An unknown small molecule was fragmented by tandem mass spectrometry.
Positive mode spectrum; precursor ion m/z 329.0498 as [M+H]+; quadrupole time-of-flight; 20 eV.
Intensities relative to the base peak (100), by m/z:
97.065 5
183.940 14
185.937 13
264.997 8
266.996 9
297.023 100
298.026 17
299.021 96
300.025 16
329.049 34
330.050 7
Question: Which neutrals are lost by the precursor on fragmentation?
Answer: CH4O (methanol) to 297.023
Question: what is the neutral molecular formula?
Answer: C13H17BrN2O3
Question: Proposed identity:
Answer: 3-bromo-4-[(2S,4R)-4-methoxy-2-(methoxymethyl)pyrrolidine-1-carbonyl]pyridine
Question: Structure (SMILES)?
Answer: COCC1CC(OC)CN1C(=O)c1ccncc1Br
